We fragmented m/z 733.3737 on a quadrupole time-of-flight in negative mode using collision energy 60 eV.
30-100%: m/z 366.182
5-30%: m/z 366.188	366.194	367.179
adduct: [2M-H]-
formula: C21H25N3O3
fragments: 366.182 C21H24N3O3-
rdbe: 11
